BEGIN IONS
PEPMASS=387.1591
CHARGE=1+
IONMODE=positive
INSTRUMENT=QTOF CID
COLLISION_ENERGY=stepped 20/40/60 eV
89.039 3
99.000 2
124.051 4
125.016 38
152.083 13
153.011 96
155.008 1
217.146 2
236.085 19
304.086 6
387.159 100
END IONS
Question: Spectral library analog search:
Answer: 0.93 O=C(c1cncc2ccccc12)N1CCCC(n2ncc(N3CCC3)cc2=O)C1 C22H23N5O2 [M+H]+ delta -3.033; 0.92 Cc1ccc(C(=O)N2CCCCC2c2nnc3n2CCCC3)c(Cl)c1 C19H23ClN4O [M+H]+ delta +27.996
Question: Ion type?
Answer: [M+H]+
Question: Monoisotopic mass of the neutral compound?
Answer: 386.1510
Question: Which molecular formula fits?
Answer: C20H23ClN4O2
Question: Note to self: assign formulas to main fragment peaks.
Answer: 236.085 C13H15ClNO+; 153.011 C8H6ClO+; 125.016 C7H6Cl+
Question: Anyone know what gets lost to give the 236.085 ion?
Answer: C7H9N3O
Question: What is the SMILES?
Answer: Cc1ccc(Cl)cc1C(=O)N1CCCC(n2ncc(N3CCC3)cc2=O)C1
Question: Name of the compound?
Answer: 5-(azetidin-1-yl)-2-[1-(5-chloro-2-methylbenzoyl)piperidin-3-yl]-2,3-dihydropyridazin-3-one
